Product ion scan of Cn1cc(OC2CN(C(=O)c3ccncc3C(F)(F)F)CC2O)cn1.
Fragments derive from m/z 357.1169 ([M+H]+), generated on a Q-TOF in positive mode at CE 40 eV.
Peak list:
-----
99.0556/0.20 (C4H7N2O+)
146.0217/0.38 (C6H3F3N+)
148.0371/0.11 (C6H5F3N+)
174.0165/1.00 (C7H3F3NO+)
183.0561/0.06
223.0682/0.79 (C11H9F2N2O+)
239.0628/0.09 (C11H9F2N2O2+)
243.0745/0.23 (C11H10F3N2O+)
-----
